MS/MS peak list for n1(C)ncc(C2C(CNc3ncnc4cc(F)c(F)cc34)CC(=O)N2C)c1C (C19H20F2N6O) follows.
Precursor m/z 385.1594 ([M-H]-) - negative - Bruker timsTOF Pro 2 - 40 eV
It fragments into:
135.0934; 66
153.0242; 42
153.0280; 52
165.0271; 46 <C8H3F2N2->
167.0429; 126 <C8H5F2N2->
178.0216; 30 <C8H2F2N3->
180.0382; 1000 <C8H4F2N3->
194.0538; 234 <C9H6F2N3->
385.1611; 511 <C19H19F2N6O->
Ion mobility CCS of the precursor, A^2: 188.4
